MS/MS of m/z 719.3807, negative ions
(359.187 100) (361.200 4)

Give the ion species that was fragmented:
[2M-H]-
Neutral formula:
C22H24N4O
Instrument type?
Bruker timsTOF Pro 2
CE:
20 eV
CCS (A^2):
282.4
